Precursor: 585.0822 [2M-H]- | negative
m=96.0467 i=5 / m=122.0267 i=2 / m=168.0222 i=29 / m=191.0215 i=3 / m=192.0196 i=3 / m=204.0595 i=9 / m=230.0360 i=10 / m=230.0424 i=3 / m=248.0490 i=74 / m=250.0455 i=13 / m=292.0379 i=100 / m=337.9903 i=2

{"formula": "C14H12ClNO4", "precursor_ion": "C28H23Cl2N2O8-", "smiles": "Cc1cc(Cl)ccc1C(=O)NCc1ccc(C(=O)O)o1", "instrument": "Bruker timsTOF Pro 2", "collision_energy": "20/40/60 eV combined", "ccs": "232.0"}
